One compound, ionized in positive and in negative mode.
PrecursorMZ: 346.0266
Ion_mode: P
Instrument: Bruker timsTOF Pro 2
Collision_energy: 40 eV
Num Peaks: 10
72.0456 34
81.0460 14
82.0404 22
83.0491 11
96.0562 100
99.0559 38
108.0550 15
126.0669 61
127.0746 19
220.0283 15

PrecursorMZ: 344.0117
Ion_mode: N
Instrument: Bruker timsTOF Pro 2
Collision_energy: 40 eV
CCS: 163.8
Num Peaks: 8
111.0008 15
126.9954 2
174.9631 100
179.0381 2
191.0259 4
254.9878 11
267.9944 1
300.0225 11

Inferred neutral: 345.0193 from 346.0266 as [M+H]+; 345.0190 from 344.0117 as [M-H]-
{"formula": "C12H12ClN3O5S", "fragments": "from the [M+H]+ precursor, 126.0669 C5H8N3O+; 108.0550 C5H6N3+; 96.0562 C4H6N3+; 82.0404 C3H4N3+; 81.0460 C4H5N2+", "smiles": "O=C(O)c1ccc(S(=O)(=O)Nc2cnn(CCO)c2)cc1Cl"}
